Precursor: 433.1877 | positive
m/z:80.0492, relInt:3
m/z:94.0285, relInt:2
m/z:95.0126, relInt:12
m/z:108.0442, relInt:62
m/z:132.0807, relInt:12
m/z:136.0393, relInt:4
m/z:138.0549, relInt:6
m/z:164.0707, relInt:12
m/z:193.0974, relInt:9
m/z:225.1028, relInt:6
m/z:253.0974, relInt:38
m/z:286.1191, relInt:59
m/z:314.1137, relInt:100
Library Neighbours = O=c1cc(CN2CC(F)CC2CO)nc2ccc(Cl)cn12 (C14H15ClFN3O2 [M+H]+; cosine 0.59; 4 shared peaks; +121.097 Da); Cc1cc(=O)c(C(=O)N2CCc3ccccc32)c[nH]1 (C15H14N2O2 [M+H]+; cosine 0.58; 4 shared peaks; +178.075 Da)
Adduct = [M+H]+
Neutral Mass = 432.1798
Candidate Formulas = C24H30ClFN2S (+0.5 ppm), C16H26ClFN8O3 (+0.9 ppm), C24H24N4O4 (+1.5 ppm); 82 CHNOPSFCl formulas within 5 ppm
Formula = C24H24N4O4
Fragments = 314.1137 C16H16N3O4+; 286.1191 C15H16N3O3+; 253.0974 C15H13N2O2+; 108.0442 C6H6NO+; 95.0126 C5H3O2+
Groups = amide, benzene ring, piperazine, furan
Smiles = O=C(c1ccco1)N1CCN(C(=O)c2cccn2CC(=O)N2CCc3ccccc32)CC1
Instrument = Orbitrap ID-X
Collision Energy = NCE 20/30/60 merged
